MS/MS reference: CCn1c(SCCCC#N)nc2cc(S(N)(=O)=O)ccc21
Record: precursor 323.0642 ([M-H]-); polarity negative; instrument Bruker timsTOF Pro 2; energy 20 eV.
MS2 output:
dominant	224.051	256.022	323.065
intermediate	191.052
minor	255.013
